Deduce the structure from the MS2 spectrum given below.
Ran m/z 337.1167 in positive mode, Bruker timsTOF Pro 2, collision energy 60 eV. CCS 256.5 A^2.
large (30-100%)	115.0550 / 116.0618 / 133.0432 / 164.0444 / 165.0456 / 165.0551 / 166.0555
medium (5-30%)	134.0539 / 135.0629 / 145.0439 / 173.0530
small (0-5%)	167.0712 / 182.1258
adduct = [M+H]+
formula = C17H15F3N2O2
smiles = O=C(NC1(C(F)(F)F)CCc2ccccc21)c1cc(C2CC2)no1
name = 3-cyclopropyl-N-[1-(trifluoromethyl)-2,3-dihydro-1H-inden-1-yl]-1,2-oxazole-5-carboxamide
